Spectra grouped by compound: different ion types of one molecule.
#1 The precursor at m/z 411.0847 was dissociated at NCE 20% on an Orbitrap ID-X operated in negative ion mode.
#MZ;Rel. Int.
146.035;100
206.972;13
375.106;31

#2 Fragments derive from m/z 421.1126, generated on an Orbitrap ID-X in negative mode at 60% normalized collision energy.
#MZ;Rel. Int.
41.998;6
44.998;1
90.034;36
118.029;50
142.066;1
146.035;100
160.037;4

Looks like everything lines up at 376.1153 from 411.0847 as [M+Cl]-; 376.1144 from 421.1126 as [M+HCOO]- neutral.
Q: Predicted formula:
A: C18H15F3N4O2
Q: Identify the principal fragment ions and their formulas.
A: from the [M+HCOO]- precursor, 118.029 C7H4NO-; 90.034 C6H4N-; 41.998 CNO-
Q: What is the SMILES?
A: O=C(CCCn1nnc2ccccc2c1=O)Nc1ccc(C(F)(F)F)cc1
